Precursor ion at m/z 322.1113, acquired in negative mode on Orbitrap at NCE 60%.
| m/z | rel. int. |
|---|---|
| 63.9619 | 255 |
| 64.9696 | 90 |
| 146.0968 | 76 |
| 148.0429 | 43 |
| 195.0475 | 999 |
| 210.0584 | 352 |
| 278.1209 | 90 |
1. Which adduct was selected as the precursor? [M-H]-
2. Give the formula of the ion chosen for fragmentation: C16H20NO4S-
3. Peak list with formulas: 278.1209 C15H20NO2S-, 210.0584 C10H12NO2S-, 195.0475 C10H11O2S-, 64.9696 HO2S-, 63.9619 O2S-
4. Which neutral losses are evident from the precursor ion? CO2 (carbon dioxide) to 278.1209
5. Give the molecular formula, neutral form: C16H21NO4S
6. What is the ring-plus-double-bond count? 7
7. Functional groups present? carboxylic acid; sulfonamide; benzene ring; piperidine
8. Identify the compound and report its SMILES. O=C(O)C1CCN(S(=O)(=O)c2ccc3c(c2)CCCC3)CC1
